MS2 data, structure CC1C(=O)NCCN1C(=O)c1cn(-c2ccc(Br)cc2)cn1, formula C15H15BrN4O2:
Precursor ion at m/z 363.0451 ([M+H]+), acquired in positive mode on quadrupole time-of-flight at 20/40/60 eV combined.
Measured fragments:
142.053 36
170.048 22
248.966 100
249.975 28
292.008 34
363.046 29
